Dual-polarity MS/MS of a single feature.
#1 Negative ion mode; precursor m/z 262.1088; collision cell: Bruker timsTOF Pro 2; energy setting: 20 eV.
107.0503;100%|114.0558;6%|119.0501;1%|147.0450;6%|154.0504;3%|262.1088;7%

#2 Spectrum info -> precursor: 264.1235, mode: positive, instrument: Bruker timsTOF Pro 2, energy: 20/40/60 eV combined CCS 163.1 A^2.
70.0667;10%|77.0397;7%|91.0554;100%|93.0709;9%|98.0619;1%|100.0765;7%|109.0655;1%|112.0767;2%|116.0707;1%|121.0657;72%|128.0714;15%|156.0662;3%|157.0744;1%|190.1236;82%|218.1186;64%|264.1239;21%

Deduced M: 263.1161 from 262.1088 as [M-H]-; 263.1162 from 264.1235 as [M+H]+.
Q: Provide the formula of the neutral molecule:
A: C14H17NO4
Q: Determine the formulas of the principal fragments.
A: from the [M+H]+ precursor, 218.1186 C13H16NO2+, 190.1236 C12H16NO+, 128.0714 C6H10NO2+, 121.0657 C8H9O+, 91.0554 C7H7+
Q: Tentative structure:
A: Cc1cccc(OCC(=O)N2CCCC2C(=O)O)c1
Q: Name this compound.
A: (2R)-1-[2-(3-methylphenoxy)acetyl]pyrrolidine-2-carboxylic acid
